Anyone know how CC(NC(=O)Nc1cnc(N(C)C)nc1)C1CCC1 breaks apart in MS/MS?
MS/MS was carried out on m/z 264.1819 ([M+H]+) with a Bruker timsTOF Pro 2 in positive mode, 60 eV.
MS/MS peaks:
95.048 / 17 = C6H7O+, 96.056 / 36 = C4H6N3+, 121.028 / 35 = C5H3N3O+, 122.035 / 100 = C5H4N3O+, 149.046 / 31 = C6H5N4O+, 150.054 / 37 = C6H6N4O+, 163.062 / 24 = C7H7N4O+, 165.077 / 19 = C7H9N4O+
